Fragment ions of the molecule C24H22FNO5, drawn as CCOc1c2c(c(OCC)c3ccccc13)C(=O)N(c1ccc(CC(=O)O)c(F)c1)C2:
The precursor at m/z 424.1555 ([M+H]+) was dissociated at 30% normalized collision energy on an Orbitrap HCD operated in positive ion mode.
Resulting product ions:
strong (>30%): 201.0914 366.0781 424.1575
medium (5-30%): 165.0712 200.0834 229.1227 395.1174 396.1249
